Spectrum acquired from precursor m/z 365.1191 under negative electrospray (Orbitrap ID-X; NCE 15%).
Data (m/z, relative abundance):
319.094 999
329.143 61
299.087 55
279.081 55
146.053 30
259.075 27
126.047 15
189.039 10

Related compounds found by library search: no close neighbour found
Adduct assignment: [M+Cl]-
Neutral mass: 330.1503
Formula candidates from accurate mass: C18H23N2O2P (0.0 ppm), C12H22F4N4S (-1.3 ppm), C10H27N4O4PS (+1.9 ppm), C14H20F2N4O3 (-2.0 ppm), C9H23FN6O4S (+3.5 ppm); 23 CHNOPSFCl formulas within 5 ppm
State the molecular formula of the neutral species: C14H20F2N4O3
Top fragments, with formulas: 329.143 C14H19F2N4O3-
How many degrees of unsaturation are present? 6
